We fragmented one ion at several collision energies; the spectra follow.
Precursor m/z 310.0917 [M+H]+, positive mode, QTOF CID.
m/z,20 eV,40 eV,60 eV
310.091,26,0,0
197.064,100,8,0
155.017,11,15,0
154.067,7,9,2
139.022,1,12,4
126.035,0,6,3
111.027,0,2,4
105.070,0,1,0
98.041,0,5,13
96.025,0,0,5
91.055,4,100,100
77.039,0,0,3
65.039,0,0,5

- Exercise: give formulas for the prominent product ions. 155.017 C7H7O2S+, 139.022 C7H7OS+, 98.041 C5H5FN+, 91.055 C7H7+
- Which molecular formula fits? C15H16FNO3S
- What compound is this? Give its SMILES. Cc1cccc(S(=O)(=O)CCCn2cc(F)ccc2=O)c1
- Can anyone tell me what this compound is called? 5-fluoro-1-[3-(3-methylbenzenesulfonyl)propyl]-1,2-dihydropyridin-2-one
